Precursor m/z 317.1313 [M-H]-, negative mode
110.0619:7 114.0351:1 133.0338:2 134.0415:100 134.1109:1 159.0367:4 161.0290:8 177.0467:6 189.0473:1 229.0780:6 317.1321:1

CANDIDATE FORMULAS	C10H19FN8OS (-0.3 ppm), C17H19FN2O3 (+1.9 ppm), C15H21F3N2S (+2.6 ppm); 45 CHNOPSFCl formulas within 10 ppm
FORMULA	C17H19FN2O3
FRAGMENTS	229.0780 C13H10FN2O-; 161.0290 C9H4FNO-; 134.0415 C8H5FN-
SMILES	CCOC(=O)CC1CCCN1C(=O)c1c[nH]c2cc(F)ccc12
INSTRUMENT	Bruker timsTOF Pro 2
COLLISION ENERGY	40 eV
CCS	175.9
